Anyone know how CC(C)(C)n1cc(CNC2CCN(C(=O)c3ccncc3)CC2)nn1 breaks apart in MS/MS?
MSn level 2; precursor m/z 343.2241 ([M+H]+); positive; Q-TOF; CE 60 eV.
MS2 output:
189.1028	0.03 [C11H13N2O+]
135.0558	0.11 [C7H7N2O+]
106.0291	1.00 [C6H4NO+]
94.0656	0.07 [C6H8N+]
80.0493	0.08 [C5H6N+]
78.0338	0.65 [C5H4N+]
70.0656	0.02 [C4H8N+]
CCS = 187.2
